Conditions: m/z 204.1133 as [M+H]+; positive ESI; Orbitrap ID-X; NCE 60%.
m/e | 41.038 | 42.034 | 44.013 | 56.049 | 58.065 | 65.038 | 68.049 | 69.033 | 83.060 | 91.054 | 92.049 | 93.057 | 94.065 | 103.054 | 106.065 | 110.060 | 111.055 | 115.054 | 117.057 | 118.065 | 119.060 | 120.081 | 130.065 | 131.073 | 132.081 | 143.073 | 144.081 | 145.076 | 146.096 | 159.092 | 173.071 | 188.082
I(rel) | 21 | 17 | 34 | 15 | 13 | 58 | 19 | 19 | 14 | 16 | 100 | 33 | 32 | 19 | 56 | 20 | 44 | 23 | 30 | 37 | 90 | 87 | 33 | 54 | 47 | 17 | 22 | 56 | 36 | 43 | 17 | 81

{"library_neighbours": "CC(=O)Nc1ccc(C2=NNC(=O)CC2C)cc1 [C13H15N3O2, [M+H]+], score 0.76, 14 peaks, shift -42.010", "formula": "C11H13N3O", "neutral_losses": "CH3NO (formamide (or NH3 + CO)) to 159.092", "groups": "lactam, aniline nitrogen, benzene ring", "smiles": "C1C(=O)NN=C(c2ccc(N)cc2)C1C"}
